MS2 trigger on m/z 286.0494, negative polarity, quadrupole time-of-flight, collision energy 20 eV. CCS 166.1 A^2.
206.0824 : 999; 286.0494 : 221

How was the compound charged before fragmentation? [M-H]-. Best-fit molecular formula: C12H14ClNO5. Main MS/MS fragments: 206.0824 C11H12NO3-. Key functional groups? carboxylic acid; amide; furan; aryl chloride. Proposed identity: 2-[1-(5-chlorofuran-2-yl)-N-(oxan-4-yl)formamido]acetic acid. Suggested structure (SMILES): O=C(O)CN(C(=O)c1ccc(Cl)o1)C1CCOCC1.
